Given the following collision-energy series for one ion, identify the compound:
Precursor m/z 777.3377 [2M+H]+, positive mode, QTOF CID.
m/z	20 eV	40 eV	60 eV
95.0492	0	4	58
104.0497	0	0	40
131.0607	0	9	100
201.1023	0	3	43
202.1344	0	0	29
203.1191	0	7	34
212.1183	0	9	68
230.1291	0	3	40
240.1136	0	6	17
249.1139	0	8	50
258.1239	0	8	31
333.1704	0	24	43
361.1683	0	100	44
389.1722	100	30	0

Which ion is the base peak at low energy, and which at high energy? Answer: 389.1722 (C21H21N6O2+) and 131.0607 (C8H7N2+), respectively.
1. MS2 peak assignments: 389.1722 C21H21N6O2+, 203.1191 C12H15N2O+, 201.1023 C12H13N2O+, 131.0607 C8H7N2+, 104.0497 C7H6N+, 95.0492 C6H7O+
2. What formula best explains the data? C21H20N6O2
3. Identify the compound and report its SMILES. O=C(Cn1nnc(-c2ccccc2)n1)N1c2ccccc2NC(=O)C12CCCC2
